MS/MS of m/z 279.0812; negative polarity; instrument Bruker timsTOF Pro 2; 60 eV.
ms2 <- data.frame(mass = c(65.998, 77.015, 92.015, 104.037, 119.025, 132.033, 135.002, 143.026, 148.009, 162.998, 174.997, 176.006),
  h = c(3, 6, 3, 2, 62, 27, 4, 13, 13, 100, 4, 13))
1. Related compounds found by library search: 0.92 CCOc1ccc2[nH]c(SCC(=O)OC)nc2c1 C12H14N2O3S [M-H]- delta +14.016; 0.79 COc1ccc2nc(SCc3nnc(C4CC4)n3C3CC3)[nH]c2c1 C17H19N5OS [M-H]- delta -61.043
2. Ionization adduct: [M-H]-
3. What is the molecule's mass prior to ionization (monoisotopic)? 280.0882
4. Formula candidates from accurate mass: C13H16N2O3S (+1.1 ppm), C7H17N6O2PS (+4.8 ppm), C9H15F2N4O2P (-5.7 ppm); 35 CHNOPSFCl formulas within 10 ppm
5. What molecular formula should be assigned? C13H16N2O3S
6. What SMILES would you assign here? c12cc(OCC)ccc1nc(SCC(=O)OCC)[nH]2
7. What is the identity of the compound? ethyl 2-[(6-ethoxy-1H-1,3-benzodiazol-2-yl)sulfanyl]acetate
